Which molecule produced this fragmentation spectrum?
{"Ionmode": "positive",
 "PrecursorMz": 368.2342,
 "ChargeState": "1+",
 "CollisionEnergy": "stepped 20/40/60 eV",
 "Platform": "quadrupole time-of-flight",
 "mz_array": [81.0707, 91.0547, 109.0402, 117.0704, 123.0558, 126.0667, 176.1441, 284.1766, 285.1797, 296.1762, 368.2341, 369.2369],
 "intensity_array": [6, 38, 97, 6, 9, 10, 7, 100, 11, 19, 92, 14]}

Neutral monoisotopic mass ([M+H]+): 368.2342 - 1.0073 = 367.2269 Da
Against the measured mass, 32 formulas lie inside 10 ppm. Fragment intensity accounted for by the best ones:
C22H29N3O2 +2.6 ppm, 92%
C17H30ClN7 +4.9 ppm, 83%
C15H26FN9O +6.8 ppm, 92%
C18H25N9 +9.9 ppm, 56%
Candidate C22H29N3O2 preferred (+2.6 ppm, RDBE 10); candidates such as C15H26FN9O achieve the same coverage only with more heteroatom kinds.
How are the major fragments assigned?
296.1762 C18H22N3O+, loss of C4H8O
284.1766 C17H22N3O+, loss of C5H8O
176.1441 C12H18N+, loss of C10H12N2O2
126.0667 C5H8N3O+, loss of C17H22O
123.0558 C6H7N2O+, loss of C16H23NO
117.0704 C9H9+, loss of C13H21N3O2
109.0402 C5H5N2O+, loss of C17H25NO
91.0547 C7H7+, loss of C15H23N3O2; benzyl/tropylium
81.0707 C6H9+, loss of C16H21N3O2
Pieces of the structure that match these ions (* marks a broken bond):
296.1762 *C(*)n1nc(C)cc1C(=O)NCC1CCCC1c1ccccc1
284.1766 *n1nc(C)cc1C(=O)NCC1CCCC1c1ccccc1
176.1441 *NCC1CCCC1c1ccccc1
126.0667 *NC(=O)c1cc(C)nn1*
The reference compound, Cc1cc(C(=O)NCC2CCCC2c2ccccc2)n(C2CCOCC2)n1, has the formula C22H29N3O2.
